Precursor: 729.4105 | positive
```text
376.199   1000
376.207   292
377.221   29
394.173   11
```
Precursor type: [2M+Na]+
Theoretical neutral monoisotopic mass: 353.2103
Best-fit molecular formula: C21H27N3O2
Instrument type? Bruker timsTOF Pro 2
Which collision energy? 20 eV
Collision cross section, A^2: 278.9
